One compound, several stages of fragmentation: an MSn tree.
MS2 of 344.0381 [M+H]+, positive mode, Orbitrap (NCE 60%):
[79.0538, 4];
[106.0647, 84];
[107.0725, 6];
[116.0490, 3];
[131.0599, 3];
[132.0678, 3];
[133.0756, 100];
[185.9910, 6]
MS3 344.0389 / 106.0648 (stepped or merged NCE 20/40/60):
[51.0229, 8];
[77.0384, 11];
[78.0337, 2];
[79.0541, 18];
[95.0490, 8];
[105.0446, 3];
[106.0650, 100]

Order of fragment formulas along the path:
C16H15BrN3O+, minus C9H7BrN2O gives C7H8N+
1. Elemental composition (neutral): C16H14BrN3O
2. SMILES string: Cc1cc(Br)ccc1NC(=O)Nc1c[nH]c2ccccc12
